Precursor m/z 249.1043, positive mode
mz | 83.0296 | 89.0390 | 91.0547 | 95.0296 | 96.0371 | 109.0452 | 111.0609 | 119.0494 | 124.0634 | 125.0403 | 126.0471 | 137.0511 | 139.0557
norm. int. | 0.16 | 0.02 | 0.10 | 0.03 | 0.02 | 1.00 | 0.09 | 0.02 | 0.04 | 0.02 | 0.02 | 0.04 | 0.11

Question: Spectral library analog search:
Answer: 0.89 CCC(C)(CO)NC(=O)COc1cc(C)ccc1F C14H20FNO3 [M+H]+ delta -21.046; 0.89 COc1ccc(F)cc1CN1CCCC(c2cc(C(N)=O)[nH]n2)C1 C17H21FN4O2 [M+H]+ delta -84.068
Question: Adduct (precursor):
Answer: [M+H]+
Question: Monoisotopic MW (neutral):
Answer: 248.0961
Question: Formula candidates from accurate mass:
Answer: C8H16F4N2S (0.0 ppm), C15H17ClO (+0.9 ppm), C11H18FO3P (-3.0 ppm), C13H13FN2O2 (+3.7 ppm), C6H10F2N8O (+9.9 ppm); 17 CHNOPSFCl formulas within 10 ppm
Question: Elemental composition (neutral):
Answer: C13H13FN2O2
Question: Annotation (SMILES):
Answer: Cc1ccc(OCc2nc(C3CC3)no2)cc1F
Question: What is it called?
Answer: 3-cyclopropyl-5-[(3-fluoro-4-methylphenoxy)methyl]-1,2,4-oxadiazole
Question: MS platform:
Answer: Bruker timsTOF Pro 2
Question: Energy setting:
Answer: 40 eV
